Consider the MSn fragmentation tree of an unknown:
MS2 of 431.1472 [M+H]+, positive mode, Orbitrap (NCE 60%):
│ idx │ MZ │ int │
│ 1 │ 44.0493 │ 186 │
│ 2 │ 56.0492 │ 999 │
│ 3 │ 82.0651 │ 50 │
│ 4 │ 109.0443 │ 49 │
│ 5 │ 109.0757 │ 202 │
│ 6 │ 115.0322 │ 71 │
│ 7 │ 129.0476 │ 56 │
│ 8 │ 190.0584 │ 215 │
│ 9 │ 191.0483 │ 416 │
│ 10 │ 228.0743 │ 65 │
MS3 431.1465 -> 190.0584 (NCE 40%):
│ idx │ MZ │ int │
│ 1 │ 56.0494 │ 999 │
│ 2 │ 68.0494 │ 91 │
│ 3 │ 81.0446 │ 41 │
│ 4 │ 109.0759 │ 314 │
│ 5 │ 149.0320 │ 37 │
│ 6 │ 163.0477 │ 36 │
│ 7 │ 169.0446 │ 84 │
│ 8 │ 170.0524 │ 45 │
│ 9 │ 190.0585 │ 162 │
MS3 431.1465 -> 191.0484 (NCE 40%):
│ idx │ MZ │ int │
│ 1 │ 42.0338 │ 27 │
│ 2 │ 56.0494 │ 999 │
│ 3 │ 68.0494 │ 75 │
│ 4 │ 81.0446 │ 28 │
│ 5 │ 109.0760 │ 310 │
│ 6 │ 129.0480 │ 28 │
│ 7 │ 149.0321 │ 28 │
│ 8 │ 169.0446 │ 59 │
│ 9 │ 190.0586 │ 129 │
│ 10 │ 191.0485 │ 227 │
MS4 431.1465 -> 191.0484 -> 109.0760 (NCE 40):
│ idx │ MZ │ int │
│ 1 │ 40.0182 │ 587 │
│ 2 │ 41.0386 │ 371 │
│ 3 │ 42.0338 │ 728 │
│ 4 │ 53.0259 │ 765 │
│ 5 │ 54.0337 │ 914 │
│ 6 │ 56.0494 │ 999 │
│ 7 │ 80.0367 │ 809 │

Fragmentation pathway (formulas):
C17H22F3N6O2S+ -(C10H15N3O2S)-> C7H7F3N3+
{"formula": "C17H21F3N6O2S", "smiles": "CCn1cc(S(=O)(=O)N2CC3CN(c4nccc(C(F)(F)F)n4)CC3C2)nc1C"}
